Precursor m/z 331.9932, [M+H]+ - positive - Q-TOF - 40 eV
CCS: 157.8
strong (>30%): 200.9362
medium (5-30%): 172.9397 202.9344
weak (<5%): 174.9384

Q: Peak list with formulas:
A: 200.9362 C7H3BrFO+, 172.9397 C6H3BrF+
Q: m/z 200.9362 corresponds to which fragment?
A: C7H3BrFO+
Q: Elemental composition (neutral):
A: C12H11BrFNO4
Q: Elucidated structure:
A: O=C(O)C1COCCN1C(=O)c1cc(F)ccc1Br
Q: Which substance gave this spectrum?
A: 4-(2-bromo-5-fluorobenzoyl)morpholine-3-carboxylic acid
